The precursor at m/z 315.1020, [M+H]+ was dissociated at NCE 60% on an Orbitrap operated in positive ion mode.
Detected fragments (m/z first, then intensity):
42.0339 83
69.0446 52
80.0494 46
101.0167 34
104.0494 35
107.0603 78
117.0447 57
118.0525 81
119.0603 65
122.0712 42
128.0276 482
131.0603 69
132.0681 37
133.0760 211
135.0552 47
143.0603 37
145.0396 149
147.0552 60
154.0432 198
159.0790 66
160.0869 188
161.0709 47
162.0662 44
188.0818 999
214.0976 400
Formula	C14H14N6OS
Smiles	c1coc(-c2ccc(N3CCN(c4nncs4)CC3)nn2)c1
